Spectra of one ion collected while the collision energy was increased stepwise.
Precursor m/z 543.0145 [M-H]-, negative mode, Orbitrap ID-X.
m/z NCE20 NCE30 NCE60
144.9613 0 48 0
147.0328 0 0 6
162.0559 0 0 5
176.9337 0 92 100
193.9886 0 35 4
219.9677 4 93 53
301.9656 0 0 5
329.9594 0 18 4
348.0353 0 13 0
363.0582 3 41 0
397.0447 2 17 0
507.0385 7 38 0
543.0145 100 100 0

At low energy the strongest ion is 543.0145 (C23H16Cl2F3N2O4S-), but at high energy 176.9337 (C6H3Cl2S-) outgrows it.
Which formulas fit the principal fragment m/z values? 507.0385 C23H15ClF3N2O4S-; 219.9677 C7HF3NO2S-; 176.9337 C6H3Cl2S-; 144.9613 C6H3Cl2-. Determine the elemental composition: C23H17Cl2F3N2O4S. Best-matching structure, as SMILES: COc1cc2c(cc1OC)CN(C(=O)c1c(Sc3c(Cl)cccc3Cl)cc(C(F)(F)F)[nH]c1=O)C2.
